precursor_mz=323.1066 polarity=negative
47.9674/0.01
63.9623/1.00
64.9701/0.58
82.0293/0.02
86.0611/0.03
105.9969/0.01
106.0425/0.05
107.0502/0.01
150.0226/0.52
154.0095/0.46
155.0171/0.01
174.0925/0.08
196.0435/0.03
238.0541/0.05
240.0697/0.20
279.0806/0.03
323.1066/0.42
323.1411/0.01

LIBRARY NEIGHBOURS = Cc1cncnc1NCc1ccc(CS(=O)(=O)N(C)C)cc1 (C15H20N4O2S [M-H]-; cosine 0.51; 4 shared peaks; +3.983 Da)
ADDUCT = [M-H]-
FORMULA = C15H20N2O4S
FRAGMENTS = 279.0806 C13H15N2O3S-, 240.0697 C11H14NO3S-, 238.0541 C11H12NO3S-, 174.0925 C11H12NO-, 154.0095 C7H6O2S-, 150.0226 C4H8NO3S-, 64.9701 HO2S-, 63.9623 O2S-
SMILES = Cc1ccc(S(=O)(=O)N2CCOCC2)cc1C(=O)NC1CC1
INSTRUMENT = Orbitrap ID-X, MSn scans merged into one pseudo-MS2
COLLISION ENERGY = merged NCE 20/30/40/60
